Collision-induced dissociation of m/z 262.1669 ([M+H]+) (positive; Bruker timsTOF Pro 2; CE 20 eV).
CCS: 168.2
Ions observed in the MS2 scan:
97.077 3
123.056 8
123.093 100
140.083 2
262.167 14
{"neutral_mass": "261.1590", "precursor_ion": "C13H20N5O+", "fragments": "123.093 C7H11N2+; 123.056 C6H7N2O+", "formula": "C13H19N5O", "rdbe": "7", "groups": "amide; pyrazole", "smiles": "Cc1c(C(=O)NC(C)c2cnn(C)c2C)cnn1C", "name": "N-[1-(1,5-dimethyl-1H-pyrazol-4-yl)ethyl]-1,5-dimethyl-1H-pyrazole-4-carboxamide"}
